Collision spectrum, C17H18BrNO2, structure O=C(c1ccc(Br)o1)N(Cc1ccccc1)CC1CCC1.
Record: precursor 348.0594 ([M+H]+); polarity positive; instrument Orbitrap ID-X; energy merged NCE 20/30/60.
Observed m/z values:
minor [0-5%]: [201.9498; 65.0383; 171.9393; 69.0696]
moderate [5-30%]: [279.9972; 172.9233]
major [30-100%]: [91.0540; 348.0595]
